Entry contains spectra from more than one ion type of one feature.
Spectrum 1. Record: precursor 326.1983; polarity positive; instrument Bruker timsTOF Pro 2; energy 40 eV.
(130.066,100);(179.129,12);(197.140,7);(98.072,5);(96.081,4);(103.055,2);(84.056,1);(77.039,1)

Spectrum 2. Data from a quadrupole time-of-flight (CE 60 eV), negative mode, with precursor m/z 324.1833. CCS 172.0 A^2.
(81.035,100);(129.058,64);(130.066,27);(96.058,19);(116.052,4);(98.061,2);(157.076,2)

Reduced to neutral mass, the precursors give 325.1910 from 326.1983 as [M+H]+, 325.1906 from 324.1833 as [M-H]-.
formula: C18H23N5O
fragments: from the [M-H]- precursor, 130.066 C9H8N-, 129.058 C9H7N-, 116.052 C8H6N-, 96.058 C4H6N3-, 81.035 C5H5O-
smiles: Cn1cnnc1CC1(O)CCCN(Cc2cccc3[nH]ccc23)C1
